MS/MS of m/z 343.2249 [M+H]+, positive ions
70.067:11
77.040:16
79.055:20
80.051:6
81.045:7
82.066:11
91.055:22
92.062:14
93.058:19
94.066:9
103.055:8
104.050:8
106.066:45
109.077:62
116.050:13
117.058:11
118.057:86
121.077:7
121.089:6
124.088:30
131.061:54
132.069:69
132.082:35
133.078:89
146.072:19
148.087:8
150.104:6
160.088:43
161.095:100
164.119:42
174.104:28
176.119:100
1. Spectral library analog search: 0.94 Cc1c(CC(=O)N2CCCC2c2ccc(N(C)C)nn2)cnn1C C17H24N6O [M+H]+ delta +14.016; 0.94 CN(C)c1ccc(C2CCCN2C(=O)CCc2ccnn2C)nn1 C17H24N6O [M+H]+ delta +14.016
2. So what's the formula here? C18H26N6O
3. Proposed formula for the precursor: C18H27N6O+
4. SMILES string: C(Cc1cnn(C)c1C)C(=O)N1CCCC1c1ccc(N(C)C)nn1
5. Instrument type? Bruker timsTOF Pro 2
6. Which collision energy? 60 eV
7. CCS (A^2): 175.9
